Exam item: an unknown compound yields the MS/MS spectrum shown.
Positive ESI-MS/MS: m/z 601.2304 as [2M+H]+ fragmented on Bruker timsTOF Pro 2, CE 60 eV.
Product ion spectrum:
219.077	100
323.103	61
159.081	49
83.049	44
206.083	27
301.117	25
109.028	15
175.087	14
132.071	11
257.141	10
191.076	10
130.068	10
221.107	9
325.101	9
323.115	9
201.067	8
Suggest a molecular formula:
C16H16N2O4
Can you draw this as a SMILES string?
Cc1ccoc1C(=O)Nc1cccc(N2CCOC2=O)c1C
